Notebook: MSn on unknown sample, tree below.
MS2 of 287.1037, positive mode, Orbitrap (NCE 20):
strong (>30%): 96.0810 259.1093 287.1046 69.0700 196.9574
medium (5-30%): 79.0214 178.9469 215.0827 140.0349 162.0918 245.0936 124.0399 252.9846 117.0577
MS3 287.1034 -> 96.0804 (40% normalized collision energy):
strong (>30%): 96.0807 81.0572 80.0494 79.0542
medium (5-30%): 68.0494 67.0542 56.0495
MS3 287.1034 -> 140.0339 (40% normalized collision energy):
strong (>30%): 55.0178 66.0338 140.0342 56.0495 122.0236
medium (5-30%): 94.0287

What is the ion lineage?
C15H15N2O4+ -(C9H5NO4)-> C6H10N+
C15H15N2O4+ -(C9H9NO)-> C6H6NO3+
What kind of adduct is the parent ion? [M+H-H2O]+. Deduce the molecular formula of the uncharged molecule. C15H16N2O5. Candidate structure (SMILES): CCOc1ccc(NC(=O)CCc2ocnc2C(=O)O)cc1.
